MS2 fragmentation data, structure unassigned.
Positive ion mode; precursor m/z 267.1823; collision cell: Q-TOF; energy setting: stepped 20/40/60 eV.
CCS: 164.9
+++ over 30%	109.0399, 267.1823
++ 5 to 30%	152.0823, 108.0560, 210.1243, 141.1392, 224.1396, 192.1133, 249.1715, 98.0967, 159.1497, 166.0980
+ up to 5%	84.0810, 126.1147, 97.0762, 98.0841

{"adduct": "[M+H]+", "formula": "C13H22N4O2", "smiles": "Cc1cc(C(=O)N2CCN(CC(C)O)CC2C)[nH]n1"}
